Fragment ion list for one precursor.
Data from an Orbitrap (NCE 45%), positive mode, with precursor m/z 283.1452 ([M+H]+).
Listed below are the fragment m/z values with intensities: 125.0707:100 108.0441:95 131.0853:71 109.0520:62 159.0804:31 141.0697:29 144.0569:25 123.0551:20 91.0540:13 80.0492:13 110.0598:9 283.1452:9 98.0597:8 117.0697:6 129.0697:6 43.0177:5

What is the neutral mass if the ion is [M+H]+? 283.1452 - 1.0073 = 282.1379 Da.
Candidate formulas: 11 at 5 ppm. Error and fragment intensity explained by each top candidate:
C14H19FN2O3 -0.2 ppm, 94%
C7H19FN8OS -2.6 ppm, 74%
C8H20FN6O2P +3.5 ppm, 74%
C17H18N2O2 +3.9 ppm, 100%
Since C17H18N2O2 explains more fragment intensity than any rival, it was chosen (+3.9 ppm, RDBE 10).
The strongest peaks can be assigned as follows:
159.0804 C11H11O+, loss of C6H8N2O
144.0569 C10H8O+, loss of C7H11N2O
141.0697 C11H9+, loss of C6H10N2O2
131.0853 C10H11+, loss of C7H8N2O2
125.0707 C6H9N2O+, loss of C11H10O
109.0520 C6H7NO+, loss of C11H12NO
108.0441 C6H6NO+, loss of C11H13NO
Fragment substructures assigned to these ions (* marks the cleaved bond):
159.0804 *C(=O)C1CC1(C)c1ccccc1
144.0569 *C(=O)C1CC1(*)c1ccccc1
131.0853 *C1CC1(C)c1ccccc1
125.0707 *NCc1cncc(O)c1
The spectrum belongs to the C17H18N2O2 compound CC1(c2ccccc2)CC1C(=O)NCc1cncc(O)c1.
